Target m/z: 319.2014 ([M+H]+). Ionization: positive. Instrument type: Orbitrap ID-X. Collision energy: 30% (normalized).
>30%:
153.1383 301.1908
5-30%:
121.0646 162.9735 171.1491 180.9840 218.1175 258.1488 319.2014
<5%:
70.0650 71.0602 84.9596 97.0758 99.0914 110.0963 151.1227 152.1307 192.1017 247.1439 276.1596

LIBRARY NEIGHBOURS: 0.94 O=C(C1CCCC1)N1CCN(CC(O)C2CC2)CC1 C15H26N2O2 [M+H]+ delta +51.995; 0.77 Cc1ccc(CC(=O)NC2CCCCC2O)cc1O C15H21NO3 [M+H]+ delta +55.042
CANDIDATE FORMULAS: C18H26N2O3 (-0.7 ppm), C13H26F4N2O2 (+3.4 ppm), C15H27FN2O4 (-4.3 ppm); 10 CHNOPSFCl formulas within 5 ppm
FORMULA: C18H26N2O3
FRAGMENTS: 301.1908 C18H25N2O2+; 258.1488 C16H20NO2+; 218.1175 C13H16NO2+; 153.1383 C9H17N2+; 121.0646 C8H9O+
DIAGNOSTIC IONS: 121.0646 = methoxybenzyl
GROUPS: amide, alcohol, methoxy, tertiary amine, benzene ring, piperazine
SMILES: c1cc(CC(=O)N2CCN(CC(O)C3CC3)CC2)ccc1OC
